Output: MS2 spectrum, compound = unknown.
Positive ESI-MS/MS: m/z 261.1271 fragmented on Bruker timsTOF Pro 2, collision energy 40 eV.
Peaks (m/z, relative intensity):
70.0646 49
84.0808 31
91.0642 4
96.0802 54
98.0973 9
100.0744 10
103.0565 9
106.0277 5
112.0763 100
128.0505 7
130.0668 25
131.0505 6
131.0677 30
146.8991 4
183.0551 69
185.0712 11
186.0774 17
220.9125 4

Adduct [M+H-H2O]+ -> M = 261.1271 + 17.0033 = 278.1304 Da
Candidates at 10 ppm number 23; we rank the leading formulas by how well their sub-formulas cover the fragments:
C11H22N2O4S +1.3 ppm, 68%
C9H19FN6OS -7.6 ppm, 67%
C9H16F2N6O2 +0.4 ppm, 62%
C10H20FN4O2P -1.4 ppm, 58%
C11H20ClFN4O -2.1 ppm, 56%
Fragment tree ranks C11H22N2O4S first (+1.3 ppm, RDBE 2).
Reading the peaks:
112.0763 C6H10NO+, loss of C5H11NO2S
100.0744 C5H10NO+, loss of C6H11NO2S
98.0973 C6H12N+, loss of C5H9NO3S
96.0802 C6H10N+, loss of C5H11NO3S
84.0808 C5H10N+, loss of C6H11NO3S
70.0646 C4H8N+, loss of C7H13NO3S
The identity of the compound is C1CC1C(O)CNS(=O)(=O)N1CC(C)OC(C)C1, formula C11H22N2O4S.
